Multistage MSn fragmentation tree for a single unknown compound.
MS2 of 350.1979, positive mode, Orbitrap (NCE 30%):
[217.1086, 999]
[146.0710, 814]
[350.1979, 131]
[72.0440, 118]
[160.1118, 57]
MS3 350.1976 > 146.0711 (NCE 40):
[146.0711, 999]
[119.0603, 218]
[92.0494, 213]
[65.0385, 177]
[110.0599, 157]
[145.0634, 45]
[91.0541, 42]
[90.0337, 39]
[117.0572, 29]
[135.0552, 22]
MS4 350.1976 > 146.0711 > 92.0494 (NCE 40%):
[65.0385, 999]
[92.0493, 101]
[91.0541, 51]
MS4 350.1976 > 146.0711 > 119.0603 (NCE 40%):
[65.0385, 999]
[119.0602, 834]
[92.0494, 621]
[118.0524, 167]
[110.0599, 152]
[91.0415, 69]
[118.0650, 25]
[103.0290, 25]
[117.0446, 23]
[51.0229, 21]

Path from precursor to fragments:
C20H24N5O+ -(C12H16N2O)-> C8H8N3+ -(C2H2N2)-> C6H6N+
C20H24N5O+ -(C12H16N2O)-> C8H8N3+ -(CHN)-> C7H7N2+
- Ion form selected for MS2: [M+H]+
- Which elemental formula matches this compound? C20H23N5O
- Which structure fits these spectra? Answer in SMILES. Cc1cnc2c(cnn2CC(=O)NCCN2CCc3ccccc3C2)c1
